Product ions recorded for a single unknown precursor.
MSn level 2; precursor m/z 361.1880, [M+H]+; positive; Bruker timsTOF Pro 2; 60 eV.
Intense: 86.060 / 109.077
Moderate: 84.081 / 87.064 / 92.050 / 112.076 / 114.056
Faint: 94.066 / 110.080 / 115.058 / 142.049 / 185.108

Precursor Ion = C18H25N4O4+
Diagnostic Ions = 84.081 = tetrahydropyridinium (piperidine type)
Formula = C18H24N4O4
Rdbe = 9
Groups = amide; lactam; pyridine; piperidine; morpholine
Smiles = N1(C(=O)CN2CCOCC2=O)CCC(C(=O)Nc2cc(C)ccn2)CC1
